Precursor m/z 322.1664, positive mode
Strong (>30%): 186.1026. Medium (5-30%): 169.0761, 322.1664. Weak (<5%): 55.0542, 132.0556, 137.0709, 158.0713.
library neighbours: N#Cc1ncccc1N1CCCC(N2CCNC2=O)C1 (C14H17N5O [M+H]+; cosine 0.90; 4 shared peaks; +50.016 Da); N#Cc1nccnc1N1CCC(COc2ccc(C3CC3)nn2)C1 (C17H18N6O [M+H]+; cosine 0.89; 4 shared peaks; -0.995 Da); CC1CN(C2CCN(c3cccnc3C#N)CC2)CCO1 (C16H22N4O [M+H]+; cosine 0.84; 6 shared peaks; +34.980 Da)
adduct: [M+H]+
neutral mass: 321.1590
formula: C18H19N5O
fragments: 186.1026 C11H12N3+, 169.0761 C11H9N2+, 55.0542 C4H7+
groups: nitrile, pyridine, pyrrolidine
smiles: N#Cc1ccncc1N1CCC(COc2ccc(C3CC3)nn2)C1
name: 3-(3-{[(6-cyclopropylpyridazin-3-yl)oxy]methyl}pyrrolidin-1-yl)pyridine-4-carbonitrile
instrument: Orbitrap ID-X
collision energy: NCE 30%
